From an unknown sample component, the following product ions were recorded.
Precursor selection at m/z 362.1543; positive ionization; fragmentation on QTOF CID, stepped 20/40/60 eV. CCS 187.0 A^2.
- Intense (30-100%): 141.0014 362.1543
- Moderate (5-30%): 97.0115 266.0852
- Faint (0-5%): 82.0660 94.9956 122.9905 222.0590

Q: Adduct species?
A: [M+H]+
Q: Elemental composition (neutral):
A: C18H23N3O3S
Q: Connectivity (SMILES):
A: O=C(O)c1cc(CN2CCC(Cc3nc(C4CCC4)no3)CC2)cs1
Q: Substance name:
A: 4-({4-[(3-cyclobutyl-1,2,4-oxadiazol-5-yl)methyl]piperidin-1-yl}methyl)thiophene-2-carboxylic acid
